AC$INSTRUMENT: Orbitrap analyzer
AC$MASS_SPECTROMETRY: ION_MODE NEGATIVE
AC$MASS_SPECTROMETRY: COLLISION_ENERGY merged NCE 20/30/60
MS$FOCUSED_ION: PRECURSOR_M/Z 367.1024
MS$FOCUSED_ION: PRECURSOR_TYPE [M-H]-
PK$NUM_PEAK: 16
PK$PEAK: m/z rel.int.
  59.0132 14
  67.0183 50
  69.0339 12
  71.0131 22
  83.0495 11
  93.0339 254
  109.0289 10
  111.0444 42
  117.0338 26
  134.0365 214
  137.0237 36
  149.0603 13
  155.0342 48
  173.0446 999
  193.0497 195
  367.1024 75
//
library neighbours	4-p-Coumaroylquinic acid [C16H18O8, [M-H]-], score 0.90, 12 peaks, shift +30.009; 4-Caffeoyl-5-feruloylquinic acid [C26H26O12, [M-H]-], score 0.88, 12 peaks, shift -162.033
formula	C17H20O9
fragments	193.0497 C10H9O4-, 173.0446 C7H9O5-, 155.0342 C7H7O4-, 137.0237 C7H5O3-, 134.0365 C8H6O2-, 111.0444 C6H7O2-, 93.0339 C6H5O-, 67.0183 C4H3O-
rdbe	8
class	Organooxygen compounds / Alcohols and polyols
np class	Shikimates and Phenylpropanoids > Phenylpropanoids (C6-C3) > Cinnamic acids and derivatives
smiles	COc1cc(C=CC(=O)OC2C(O)CC(O)(C(=O)O)CC2O)ccc1O
name	4-Feruloylquinic acid
reported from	Coffea canephora, Coffea arabica
